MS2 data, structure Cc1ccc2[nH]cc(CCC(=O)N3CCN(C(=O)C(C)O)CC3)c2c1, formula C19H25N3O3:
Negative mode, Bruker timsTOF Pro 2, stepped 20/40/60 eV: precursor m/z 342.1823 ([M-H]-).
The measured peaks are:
72.046; 3 / 88.041; 6 / 114.056; 4 / 125.072; 4 / 127.088; 54 / 130.066; 2 / 157.098; 44 / 199.109; 15 / 270.161; 82 / 298.156; 4 / 342.182; 100
